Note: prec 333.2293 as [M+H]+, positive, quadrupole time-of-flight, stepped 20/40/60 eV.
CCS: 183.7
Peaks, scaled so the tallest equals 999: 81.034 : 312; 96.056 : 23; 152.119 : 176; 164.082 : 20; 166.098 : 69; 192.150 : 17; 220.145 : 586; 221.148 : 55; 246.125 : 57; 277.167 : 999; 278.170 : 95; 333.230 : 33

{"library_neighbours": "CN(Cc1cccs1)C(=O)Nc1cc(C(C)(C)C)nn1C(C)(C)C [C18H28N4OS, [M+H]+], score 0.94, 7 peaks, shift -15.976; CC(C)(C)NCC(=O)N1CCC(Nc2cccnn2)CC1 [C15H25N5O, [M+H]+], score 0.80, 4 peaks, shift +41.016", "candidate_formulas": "C15H29FN4O3 (-1.0 ppm), C18H28N4O2 (+2.4 ppm), C17H33ClN2O2 (-3.1 ppm), C13H26F2N8 (-8.5 ppm), C16H27F3N4 (+9.8 ppm); 15 CHNOPSFCl formulas within 10 ppm", "formula": "C18H28N4O2", "smiles": "CN(Cc1ccoc1)C(=O)Nc1cc(C(C)(C)C)nn1C(C)(C)C"}
